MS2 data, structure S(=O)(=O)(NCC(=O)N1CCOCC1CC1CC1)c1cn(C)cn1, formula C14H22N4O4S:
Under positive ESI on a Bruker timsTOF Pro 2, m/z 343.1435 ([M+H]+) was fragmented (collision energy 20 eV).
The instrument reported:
S (over 30%): m/z 343.1442 [C14H23N4O4S+], 83.0612 [C4H7N2+]
M (5 to 30%): m/z 287.0817 [C10H15N4O4S+], 174.0337, 261.0911 [C10H17N2O4S+]
W (up to 5%): m/z 202.0284 [C6H8N3O3S+], 245.0714 [C8H13N4O3S+], 86.0608 [C4H8NO+]
